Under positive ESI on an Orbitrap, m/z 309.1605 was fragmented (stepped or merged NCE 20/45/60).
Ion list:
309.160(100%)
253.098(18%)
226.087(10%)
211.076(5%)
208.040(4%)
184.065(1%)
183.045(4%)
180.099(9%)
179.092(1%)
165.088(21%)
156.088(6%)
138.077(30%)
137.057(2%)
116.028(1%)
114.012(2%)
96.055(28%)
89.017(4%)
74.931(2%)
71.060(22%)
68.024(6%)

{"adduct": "[M+H]+", "fragments": "253.098 C8H13N8S+; 208.040 C6H6N7S+; 138.077 C5H8N5+; 68.024 C2H2N3+", "formula": "C12H20N8S", "rdbe": "7", "smiles": "CCC(C)Nc1nc(N(C)C)nc(-n2cnc(SC)n2)n1", "name": "N4-(BUTAN-2-YL)-N2,N2-DIMETHYL-6-[3-(METHYLSULFANYL)-1H-1,2,4-TRIAZOL-1-YL]-1,3,5-TRIAZINE-2,4-DIAMINE"}
